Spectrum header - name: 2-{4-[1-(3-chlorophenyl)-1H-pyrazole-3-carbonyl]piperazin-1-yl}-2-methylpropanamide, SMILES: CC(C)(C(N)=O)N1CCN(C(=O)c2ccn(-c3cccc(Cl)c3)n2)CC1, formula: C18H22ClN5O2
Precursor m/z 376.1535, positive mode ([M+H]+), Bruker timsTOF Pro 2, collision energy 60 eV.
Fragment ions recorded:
peaks = [(114.0349,0.03),(141.0449,0.05,"C9H5N2+"),(142.0535,0.28),(150.0111,0.03),(170.0477,0.04),(204.0327,0.08,"C10H7ClN3+"),(205.0171,1.00,"C10H6ClN2O+"),(274.0739,0.09,"C14H13ClN3O+")]
